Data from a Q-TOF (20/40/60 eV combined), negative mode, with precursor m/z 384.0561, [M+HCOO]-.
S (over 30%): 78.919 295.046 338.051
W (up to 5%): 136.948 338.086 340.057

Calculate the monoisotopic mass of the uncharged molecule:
339.0582
What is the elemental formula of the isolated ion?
C15H19BrN3O4-
Main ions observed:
338.051 C14H17BrN3O2-; 295.046 C13H16BrN2O-; 78.919 Br-
Give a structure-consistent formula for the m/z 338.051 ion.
C14H17BrN3O2-
Which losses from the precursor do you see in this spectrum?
CH2O2 (formic acid from the adduct) to 338.051
Characteristic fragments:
78.919 = bromide
Which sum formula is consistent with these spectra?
C14H18BrN3O2
Functional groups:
amide, urea, benzene ring, pyrrolidine, aryl bromide
Suggested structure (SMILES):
NC(=O)N1CCC(NC(=O)c2cc(C)cc(C)c2Br)C1
